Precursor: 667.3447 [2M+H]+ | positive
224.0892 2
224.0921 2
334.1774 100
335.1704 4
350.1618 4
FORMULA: C17H23N3O4
SMILES: Cc1cc(CO)oc1C(=O)NC1CCOC1c1c(C)nn(C)c1C
NAME: 5-(hydroxymethyl)-3-methyl-N-[(2R,3S)-2-(1,3,5-trimethyl-1H-pyrazol-4-yl)oxolan-3-yl]furan-2-carboxamide
INSTRUMENT: Bruker timsTOF Pro 2
COLLISION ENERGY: 20 eV
CCS: 247.2
